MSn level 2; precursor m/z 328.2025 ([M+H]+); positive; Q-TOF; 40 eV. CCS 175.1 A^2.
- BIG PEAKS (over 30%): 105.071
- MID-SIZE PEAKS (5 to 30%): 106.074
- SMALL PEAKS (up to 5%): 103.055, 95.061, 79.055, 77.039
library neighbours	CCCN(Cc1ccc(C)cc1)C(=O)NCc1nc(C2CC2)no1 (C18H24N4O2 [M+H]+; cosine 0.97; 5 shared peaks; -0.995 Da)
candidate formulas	C11H27ClFN7O (+0.8 ppm), C19H25N3O2 (+1.7 ppm), C14H23F2N7 (-9.4 ppm); 27 CHNOPSFCl formulas within 10 ppm
formula	C19H25N3O2
fragments	105.071 C8H9+; 79.055 C6H7+
diagnostic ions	77.039 = phenyl
smiles	Cc1ccccc1CN(C)C(=O)C1CCCOC1c1cnn(C)c1
